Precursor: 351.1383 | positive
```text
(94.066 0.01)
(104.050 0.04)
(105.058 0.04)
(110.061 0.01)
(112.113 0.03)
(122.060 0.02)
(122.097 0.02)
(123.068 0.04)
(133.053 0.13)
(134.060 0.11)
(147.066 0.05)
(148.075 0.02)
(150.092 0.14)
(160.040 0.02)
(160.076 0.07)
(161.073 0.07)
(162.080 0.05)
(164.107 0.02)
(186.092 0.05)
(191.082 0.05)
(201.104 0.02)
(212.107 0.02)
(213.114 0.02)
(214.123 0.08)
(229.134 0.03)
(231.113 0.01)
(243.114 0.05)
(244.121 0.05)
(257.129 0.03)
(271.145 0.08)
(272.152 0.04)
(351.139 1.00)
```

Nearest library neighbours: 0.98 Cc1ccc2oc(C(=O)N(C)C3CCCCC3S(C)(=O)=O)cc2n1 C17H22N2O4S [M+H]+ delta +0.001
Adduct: [M+H-H2O]+
Empirical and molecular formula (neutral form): C17H24N2O5S
Give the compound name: 3-[N-benzyl-1-(1-methanesulfonylpiperidin-4-yl)formamido]propanoic acid
Structure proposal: S(C)(=O)(=O)N1CCC(C(=O)N(CCC(=O)O)Cc2ccccc2)CC1
Which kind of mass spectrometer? Bruker timsTOF Pro 2
Which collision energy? 20/40/60 eV combined
Collision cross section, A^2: 185.5
